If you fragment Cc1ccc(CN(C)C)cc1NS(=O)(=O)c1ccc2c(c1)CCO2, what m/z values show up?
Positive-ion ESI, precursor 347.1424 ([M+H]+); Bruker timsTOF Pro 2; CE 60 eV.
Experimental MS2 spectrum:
STRONG, > 30 %: 91.0545 [C7H7+]; 119.0537; 120.0812 [C8H10N+]; 135.0447
MEDIUM, 5–30 %: 77.0389 [C6H5+]; 93.0684 [C7H9+]; 106.0654 [C7H8N+]; 118.0655 [C8H8N+]; 222.0928
WEAK, ≤ 5 %: 107.0498 [C7H7O+]; 167.0165 [C8H7O2S+]; 223.0984
CCS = 185.3
